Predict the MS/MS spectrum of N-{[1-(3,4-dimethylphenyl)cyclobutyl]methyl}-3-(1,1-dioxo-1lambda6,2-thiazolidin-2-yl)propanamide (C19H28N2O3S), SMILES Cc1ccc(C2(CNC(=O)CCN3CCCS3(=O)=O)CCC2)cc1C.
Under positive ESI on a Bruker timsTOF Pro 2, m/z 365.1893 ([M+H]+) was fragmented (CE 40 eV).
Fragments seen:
MZ=119.0863 | y=1.00 | ion=C9H11+
MZ=134.0278 | y=0.35 | ion=C4H8NO2S+
MZ=173.1332 | y=0.12 | ion=C13H17+
MZ=91.0549 | y=0.03 | ion=C7H7+
MZ=67.0555 | y=0.02 | ion=C5H7+
